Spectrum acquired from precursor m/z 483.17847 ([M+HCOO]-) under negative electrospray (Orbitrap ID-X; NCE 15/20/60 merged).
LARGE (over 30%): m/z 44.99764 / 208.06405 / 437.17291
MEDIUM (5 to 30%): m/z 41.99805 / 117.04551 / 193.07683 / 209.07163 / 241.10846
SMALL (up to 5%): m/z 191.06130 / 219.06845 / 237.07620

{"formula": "C25H22N6O2", "fragments": "437.17291 C25H21N6O2-, 219.06845 C13H7N4-, 41.99805 CNO-", "smiles": "COc1ccccc1-n1nnc(C(=O)NCCc2c[nH]c3ccccc23)c1-c1ccccn1"}
